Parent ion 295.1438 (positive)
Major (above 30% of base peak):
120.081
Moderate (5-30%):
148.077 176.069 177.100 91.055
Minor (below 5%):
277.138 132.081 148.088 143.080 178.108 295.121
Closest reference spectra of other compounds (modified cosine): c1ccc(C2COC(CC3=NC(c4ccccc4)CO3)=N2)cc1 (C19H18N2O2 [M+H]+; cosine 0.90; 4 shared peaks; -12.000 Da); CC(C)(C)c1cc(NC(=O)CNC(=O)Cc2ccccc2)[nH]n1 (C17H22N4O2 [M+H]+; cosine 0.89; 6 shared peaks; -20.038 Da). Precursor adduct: [M+H]+. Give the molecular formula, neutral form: C18H18N2O2. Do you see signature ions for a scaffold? 91.055 = benzyl/tropylium. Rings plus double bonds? 11. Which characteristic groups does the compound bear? amide; benzene ring. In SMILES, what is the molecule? O=C(Cc1ccccc1)NCC(=O)N1CCc2ccccc21. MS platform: Bruker timsTOF Pro 2. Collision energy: 20 eV. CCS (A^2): 170.6.
